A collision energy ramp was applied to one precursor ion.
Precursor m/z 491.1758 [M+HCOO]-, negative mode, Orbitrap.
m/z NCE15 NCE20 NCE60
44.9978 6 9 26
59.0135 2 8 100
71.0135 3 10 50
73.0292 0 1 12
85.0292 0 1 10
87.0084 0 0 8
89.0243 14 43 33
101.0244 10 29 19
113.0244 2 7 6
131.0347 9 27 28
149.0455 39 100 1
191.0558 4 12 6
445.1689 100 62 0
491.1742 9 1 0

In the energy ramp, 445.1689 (C20H29O11-) starts as the base peak and 59.0135 (C2H3O2-) ends as it.
Fragments: 445.1689 C20H29O11-, 191.0558 C7H11O6-, 149.0455 C5H9O5-, 131.0347 C5H7O4-, 101.0244 C4H5O3-, 89.0243 C3H5O3-, 73.0292 C3H5O2-, 71.0135 C3H3O2-
Formula: C20H30O11
Class: Organic oxygen compounds > Organooxygen compounds > Carbohydrates and carbohydrate conjugates
Np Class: Shikimates and Phenylpropanoids; Phenylethanoids (C6-C2)
Smiles: O1C(COC2OCC(O)C(O)C2O)C(O)C(O)C(O)C1OCCc1ccc(OC)cc1
Name: 2-(4-methoxyphenyl)ethyl 6-O-a-L-arabinopyranosyl-b-D-glucopyranoside
